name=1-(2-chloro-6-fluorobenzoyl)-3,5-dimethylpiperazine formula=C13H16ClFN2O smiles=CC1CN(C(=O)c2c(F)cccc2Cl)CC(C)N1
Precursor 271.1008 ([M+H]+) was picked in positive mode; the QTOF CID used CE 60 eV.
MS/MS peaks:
156.9881 <67>; 128.9905 <100>; 108.9842 <44>; 94.0212 <5>; 93.0137 <6>; 74.0152 <8>
CCS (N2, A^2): 161.5
